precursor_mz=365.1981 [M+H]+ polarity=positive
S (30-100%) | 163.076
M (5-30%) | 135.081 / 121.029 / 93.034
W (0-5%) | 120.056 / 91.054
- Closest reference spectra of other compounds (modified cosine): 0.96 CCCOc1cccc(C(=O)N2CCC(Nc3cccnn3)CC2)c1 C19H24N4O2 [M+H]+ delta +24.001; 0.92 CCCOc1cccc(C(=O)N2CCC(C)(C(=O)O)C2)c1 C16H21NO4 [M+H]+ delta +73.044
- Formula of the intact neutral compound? C21H24N4O2
- Which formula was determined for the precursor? C21H25N4O2+
- What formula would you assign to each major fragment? 163.076 C10H11O2+, 135.081 C9H11O+, 121.029 C7H5O2+, 93.034 C6H5O+
- Degrees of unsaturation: 12
- Top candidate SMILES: CCCOc1cccc(C(=O)N2CCC(c3nnc4ccccn34)CC2)c1
- Instrument: Bruker timsTOF Pro 2
- CE: 40 eV
- CCS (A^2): 193.9
